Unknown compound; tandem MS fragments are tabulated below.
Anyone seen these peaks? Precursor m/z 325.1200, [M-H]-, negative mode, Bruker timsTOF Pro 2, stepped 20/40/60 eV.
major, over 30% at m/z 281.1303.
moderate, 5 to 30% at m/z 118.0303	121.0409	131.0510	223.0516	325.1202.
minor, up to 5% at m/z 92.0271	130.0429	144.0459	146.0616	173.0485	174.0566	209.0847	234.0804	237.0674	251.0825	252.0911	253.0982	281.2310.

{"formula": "C18H18N2O4", "smiles": "CCOc1ccc(C2(NC(=O)c3ccc(C(=O)O)cn3)CC2)cc1"}
